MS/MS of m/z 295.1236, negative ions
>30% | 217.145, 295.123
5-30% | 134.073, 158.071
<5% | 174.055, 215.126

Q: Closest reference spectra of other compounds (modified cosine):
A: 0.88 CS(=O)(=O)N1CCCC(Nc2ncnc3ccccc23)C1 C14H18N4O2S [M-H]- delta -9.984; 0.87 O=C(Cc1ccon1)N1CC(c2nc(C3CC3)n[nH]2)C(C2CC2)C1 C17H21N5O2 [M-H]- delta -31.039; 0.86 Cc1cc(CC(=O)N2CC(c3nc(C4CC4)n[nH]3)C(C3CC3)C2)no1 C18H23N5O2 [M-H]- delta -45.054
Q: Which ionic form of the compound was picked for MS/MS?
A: [M-H]-
Q: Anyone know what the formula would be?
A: C13H20N4O2S
Q: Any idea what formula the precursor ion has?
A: C13H19N4O2S-
Q: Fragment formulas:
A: 217.145 C12H17N4-, 158.071 C9H8N3-, 134.073 C7H8N3-
Q: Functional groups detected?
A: sulfonamide; pyrrolidine
Q: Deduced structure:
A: CS(=O)(=O)N1CC(c2nc(C3CC3)n[nH]2)C(C2CC2)C1
Q: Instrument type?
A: Bruker timsTOF Pro 2
Q: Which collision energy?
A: stepped 20/40/60 eV
Q: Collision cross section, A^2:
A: 178.8
